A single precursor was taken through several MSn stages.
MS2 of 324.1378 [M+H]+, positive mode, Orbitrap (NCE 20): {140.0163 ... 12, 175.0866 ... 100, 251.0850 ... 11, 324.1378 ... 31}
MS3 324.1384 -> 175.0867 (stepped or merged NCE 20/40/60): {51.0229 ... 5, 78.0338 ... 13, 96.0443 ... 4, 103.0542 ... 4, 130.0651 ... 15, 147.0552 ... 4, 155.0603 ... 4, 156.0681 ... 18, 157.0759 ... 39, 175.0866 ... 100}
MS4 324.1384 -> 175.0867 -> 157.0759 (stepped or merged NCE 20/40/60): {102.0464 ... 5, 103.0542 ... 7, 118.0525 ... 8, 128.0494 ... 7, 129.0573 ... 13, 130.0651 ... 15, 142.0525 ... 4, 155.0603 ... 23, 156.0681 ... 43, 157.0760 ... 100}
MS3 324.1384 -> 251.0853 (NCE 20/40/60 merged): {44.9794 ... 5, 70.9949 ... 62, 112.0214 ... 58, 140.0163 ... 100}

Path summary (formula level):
C15H22N3O3S+ -(C5H11NO2S)-> C10H11N2O+ -(H2O)-> C10H9N2+
FORMULA: C15H21N3O3S
SMILES: O=S(C)(=O)C1CCN(C(=O)c2cccnc2N2CCCC2)C1
